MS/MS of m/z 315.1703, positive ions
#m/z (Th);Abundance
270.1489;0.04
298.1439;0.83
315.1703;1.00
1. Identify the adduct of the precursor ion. [M+H]+
2. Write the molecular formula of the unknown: C18H22N2O3
3. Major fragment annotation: 298.1439 C18H20NO3+; 270.1489 C17H20NO2+
4. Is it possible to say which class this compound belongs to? Phenylpropanoids and polyketides / Coumarins and derivatives
5. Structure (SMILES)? Cc1ccc2c(CN3CCC(C(N)=O)CC3)cc(=O)oc2c1C
6. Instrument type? Orbitrap ID-X
7. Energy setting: NCE 20%
